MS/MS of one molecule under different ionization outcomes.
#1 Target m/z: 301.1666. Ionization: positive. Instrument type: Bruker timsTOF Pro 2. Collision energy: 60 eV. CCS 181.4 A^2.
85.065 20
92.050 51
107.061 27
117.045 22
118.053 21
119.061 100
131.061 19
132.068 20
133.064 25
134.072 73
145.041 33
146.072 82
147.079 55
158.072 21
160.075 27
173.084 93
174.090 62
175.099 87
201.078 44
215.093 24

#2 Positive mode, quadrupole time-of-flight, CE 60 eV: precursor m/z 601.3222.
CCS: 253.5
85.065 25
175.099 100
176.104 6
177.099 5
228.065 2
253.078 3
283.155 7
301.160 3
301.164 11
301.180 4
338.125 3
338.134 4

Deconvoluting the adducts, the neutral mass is 300.1593 from 301.1666 as [M+H]+; 300.1575 from 601.3222 as [2M+H]+.
{"formula": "C16H20N4O2", "fragments": "from the [M+H]+ precursor, 175.099 C9H11N4+; 174.090 C11H12NO+; 173.084 C9H9N4+; 146.072 C8H8N3+; 92.050 C6H6N+", "smiles": "Cn1cnc(-c2ccc(NC(=O)CC3CCCCO3)cc2)n1", "name": "N-[4-(1-methyl-1H-1,2,4-triazol-3-yl)phenyl]-2-(oxan-2-yl)acetamide"}
